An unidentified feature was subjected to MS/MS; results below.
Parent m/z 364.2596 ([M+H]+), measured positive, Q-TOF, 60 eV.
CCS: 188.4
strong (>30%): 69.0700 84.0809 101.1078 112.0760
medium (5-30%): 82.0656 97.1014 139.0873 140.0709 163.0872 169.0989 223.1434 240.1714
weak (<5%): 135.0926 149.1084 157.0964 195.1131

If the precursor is [M+H]+, then M = 364.2596 - 1.0073 = 363.2523 Da.
Of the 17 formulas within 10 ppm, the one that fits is C20H33N3O3 (+0.4 ppm, RDBE 6).
Fragment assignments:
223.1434 C12H19N2O2+, loss of C8H15NO
140.0709 C7H10NO2+, loss of C13H24N2O
112.0760 C6H10NO+, loss of C14H24N2O2
101.1078 C5H13N2+, loss of C15H21NO3
97.1014 C7H13+, loss of C13H21N3O3
84.0809 C5H10N+, loss of C15H24N2O3
69.0700 C5H9+, loss of C15H25N3O3
Bond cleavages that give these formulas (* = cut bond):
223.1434 *C1CN(C(=O)C2CCNC(=O)CC2)CC1C
140.0709 *C(=O)C1CCNC(=O)CC1
112.0760 *C1CCNC(=O)CC1
101.1078 *NC1CN(*)CC1C
Which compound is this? rac-2-cyclohexyl-N-[(3R,4S)-4-methyl-1-(7-oxoazepane-4-carbonyl)pyrrolidin-3-yl]acetamide, C20H33N3O3, SMILES CC1CN(C(=O)C2CCNC(=O)CC2)CC1NC(=O)CC1CCCCC1.
